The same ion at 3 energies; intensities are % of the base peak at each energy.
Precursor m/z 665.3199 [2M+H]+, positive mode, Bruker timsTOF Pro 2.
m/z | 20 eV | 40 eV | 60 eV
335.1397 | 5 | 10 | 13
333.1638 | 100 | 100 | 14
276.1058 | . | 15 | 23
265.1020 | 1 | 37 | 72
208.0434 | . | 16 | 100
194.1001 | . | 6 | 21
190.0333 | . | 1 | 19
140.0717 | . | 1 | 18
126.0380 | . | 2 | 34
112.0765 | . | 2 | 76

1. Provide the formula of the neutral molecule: C18H24N2O2S
2. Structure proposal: CCN1CC(C(=O)Nc2ccccc2SC2CCCC2)CC1=O
